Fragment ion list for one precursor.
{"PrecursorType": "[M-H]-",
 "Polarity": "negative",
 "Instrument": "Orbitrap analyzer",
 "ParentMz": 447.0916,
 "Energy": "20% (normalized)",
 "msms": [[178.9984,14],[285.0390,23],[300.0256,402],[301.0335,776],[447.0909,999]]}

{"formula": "C21H20O11", "name": "quercitrin", "smiles": "CC1OC(Oc2c(-c3ccc(O)c(O)c3)oc3cc(O)cc(O)c3c2=O)C(O)C(O)C1O"}
